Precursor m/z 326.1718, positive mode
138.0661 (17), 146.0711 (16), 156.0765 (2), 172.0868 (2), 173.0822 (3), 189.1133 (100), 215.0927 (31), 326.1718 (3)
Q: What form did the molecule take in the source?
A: [M+H]+
Q: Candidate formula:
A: C16H19N7O
Q: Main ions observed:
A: 215.0927 C11H11N4O+; 189.1133 C10H13N4+; 146.0711 C8H8N3+; 138.0661 C6H8N3O+
Q: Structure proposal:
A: c1cc(C#N)cnc1N1CCN(C(=O)Nc2cnn(CC)c2)CC1
Q: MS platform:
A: Orbitrap ID-X
Q: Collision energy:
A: NCE 20
